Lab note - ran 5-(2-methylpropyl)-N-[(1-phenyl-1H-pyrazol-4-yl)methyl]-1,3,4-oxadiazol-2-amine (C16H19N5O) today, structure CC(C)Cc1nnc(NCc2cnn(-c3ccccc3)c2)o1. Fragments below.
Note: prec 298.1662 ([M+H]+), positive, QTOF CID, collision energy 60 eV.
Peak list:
77.039 / 100% C6H5+
103.054 / 31%
104.049 / 34%
117.058 / 31%
118.052 / 7%
128.050 / 44% C9H6N+
130.066 / 43%
140.050 / 10% C10H6N+
142.053 / 21% C9H6N2+
155.061 / 12% C10H7N2+
156.068 / 10% C10H8N2+
157.076 / 26% C10H9N2+
CCS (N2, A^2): 177.6
